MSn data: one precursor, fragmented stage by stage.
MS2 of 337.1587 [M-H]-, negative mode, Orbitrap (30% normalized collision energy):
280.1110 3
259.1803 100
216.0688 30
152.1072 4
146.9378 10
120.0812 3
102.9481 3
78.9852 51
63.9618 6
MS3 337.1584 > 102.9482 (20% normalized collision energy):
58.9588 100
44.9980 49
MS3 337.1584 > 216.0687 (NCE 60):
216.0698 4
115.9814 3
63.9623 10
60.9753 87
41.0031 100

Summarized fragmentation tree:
C17H25N2O3S- -(C8H11N)-> C9H14NO3S-
Formula	C17H26N2O3S
Smiles	Cc1ccc(C)c(NC(=O)CN(C2CCCCC2)S(C)(=O)=O)c1
